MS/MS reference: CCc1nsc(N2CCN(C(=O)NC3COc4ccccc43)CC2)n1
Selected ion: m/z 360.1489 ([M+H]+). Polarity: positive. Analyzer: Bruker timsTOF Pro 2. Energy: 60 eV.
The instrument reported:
88.0222 88
91.0549 999
101.0175 184
115.0334 223
119.0500 205
127.0333 219
156.0598 186
199.1022 212
